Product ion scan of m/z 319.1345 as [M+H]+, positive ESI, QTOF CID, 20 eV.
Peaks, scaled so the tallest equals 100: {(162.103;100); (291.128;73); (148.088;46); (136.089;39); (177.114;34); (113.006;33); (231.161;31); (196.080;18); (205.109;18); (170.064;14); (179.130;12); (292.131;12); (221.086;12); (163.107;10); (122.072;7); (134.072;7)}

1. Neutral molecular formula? C14H18N6OS
2. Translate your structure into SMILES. CCc1nnsc1C(=O)N1CCCN(c2cccnn2)CC1
